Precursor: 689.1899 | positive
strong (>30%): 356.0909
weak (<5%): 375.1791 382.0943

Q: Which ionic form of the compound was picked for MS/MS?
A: [2M+Na]+
Q: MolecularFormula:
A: C17H16FNO5
Q: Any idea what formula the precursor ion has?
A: C34H32F2N2NaO10+
Q: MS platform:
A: Bruker timsTOF Pro 2
Q: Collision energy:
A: stepped 20/40/60 eV
Q: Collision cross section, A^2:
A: 253.6
